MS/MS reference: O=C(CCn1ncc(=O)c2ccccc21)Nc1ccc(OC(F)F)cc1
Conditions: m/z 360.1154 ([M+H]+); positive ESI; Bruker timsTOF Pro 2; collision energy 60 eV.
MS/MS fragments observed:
INTENSE [30-100%] | 108.045 147.056 158.042
MODERATE [5-30%] | 92.050 132.045
FAINT [0-5%] | 77.039 81.034 95.030 136.076 146.060 186.073
CCS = 182.8
